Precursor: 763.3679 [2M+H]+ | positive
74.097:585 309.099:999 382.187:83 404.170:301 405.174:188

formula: C20H23N5O3
smiles: CCN(CC)C(=O)c1ccccc1NC(=O)c1cc(Cn2cc(C)cn2)on1
instrument: Bruker timsTOF Pro 2
collision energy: 40 eV
ccs: 270.4
